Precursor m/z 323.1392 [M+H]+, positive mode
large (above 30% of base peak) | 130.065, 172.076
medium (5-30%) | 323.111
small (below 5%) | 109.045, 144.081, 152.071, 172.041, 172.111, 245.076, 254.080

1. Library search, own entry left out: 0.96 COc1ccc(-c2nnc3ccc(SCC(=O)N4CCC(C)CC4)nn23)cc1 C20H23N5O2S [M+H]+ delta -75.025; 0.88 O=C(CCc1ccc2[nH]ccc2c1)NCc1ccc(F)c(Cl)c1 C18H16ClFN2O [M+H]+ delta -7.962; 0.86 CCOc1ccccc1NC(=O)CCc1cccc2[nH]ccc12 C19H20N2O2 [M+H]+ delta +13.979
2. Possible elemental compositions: C19H18N2O3 (+0.6 ppm), C13H23ClF4O2 (-1.1 ppm), C12H24ClN4O2P (-1.9 ppm); 24 CHNOPSFCl formulas within 5 ppm
3. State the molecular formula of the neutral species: C19H18N2O3
4. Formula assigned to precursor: C19H19N2O3+
5. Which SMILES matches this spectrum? COC(=O)c1cccc(NC(=O)CCc2cccc3[nH]ccc23)c1
6. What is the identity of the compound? METHYL 3-[3-(1H-INDOL-4-YL)PROPANAMIDO]BENZOATE
7. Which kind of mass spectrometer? Orbitrap ID-X
8. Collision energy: NCE 20%
